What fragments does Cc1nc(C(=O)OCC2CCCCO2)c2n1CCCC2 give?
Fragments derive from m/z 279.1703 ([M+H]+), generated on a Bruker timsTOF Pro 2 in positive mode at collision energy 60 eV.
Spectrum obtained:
strong (>30%): 163.0876
medium (5-30%): 67.0544 77.0388 80.0497 94.0528 94.0655 107.0606 108.0812 135.0560 135.0924
weak (<5%): 82.0652 93.0448 93.0575 109.0782 121.0766 133.0768
CCS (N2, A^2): 168.9
